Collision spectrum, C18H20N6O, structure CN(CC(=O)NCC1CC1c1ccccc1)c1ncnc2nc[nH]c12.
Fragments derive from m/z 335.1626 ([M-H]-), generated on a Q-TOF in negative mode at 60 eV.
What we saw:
++ (5-30%): 119.036 [C5H3N4-] / 132.044 / 144.031 [C6H2N5-] / 145.039 / 148.063 [C6H6N5-] / 160.063 [C7H6N5-] / 162.078 [C7H8N5-] / 173.035 [C7H3N5O-]. +++ (above 30% of base peak): 117.021 [C5HN4-] / 118.029 / 133.042 / 146.047 [C6H4N5-].
CCS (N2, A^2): 177.5
